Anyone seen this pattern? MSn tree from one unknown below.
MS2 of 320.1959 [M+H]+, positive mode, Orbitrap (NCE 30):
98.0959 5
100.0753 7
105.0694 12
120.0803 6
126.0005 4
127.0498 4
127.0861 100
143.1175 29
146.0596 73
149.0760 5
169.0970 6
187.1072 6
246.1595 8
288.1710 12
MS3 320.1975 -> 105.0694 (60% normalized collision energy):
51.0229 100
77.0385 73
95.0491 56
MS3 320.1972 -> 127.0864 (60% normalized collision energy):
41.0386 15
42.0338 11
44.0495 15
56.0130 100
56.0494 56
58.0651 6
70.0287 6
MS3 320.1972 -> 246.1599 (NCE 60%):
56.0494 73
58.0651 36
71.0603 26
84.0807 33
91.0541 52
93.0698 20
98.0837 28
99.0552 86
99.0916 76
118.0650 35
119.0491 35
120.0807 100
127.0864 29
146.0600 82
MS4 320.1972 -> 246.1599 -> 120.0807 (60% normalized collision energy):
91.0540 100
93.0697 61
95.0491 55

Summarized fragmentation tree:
C17H26N3O3+ -(C9H17N3O3)-> C8H9+
C17H26N3O3+ -(C11H15NO2)-> C6H11N2O+
C17H26N3O3+ -(C3H6O2)-> C14H20N3O+ -(C6H10N2O)-> C8H10N+
formula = C17H25N3O3
smiles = COCc1ccccc1CNC(=O)N1CCCN(C(C)=O)CC1
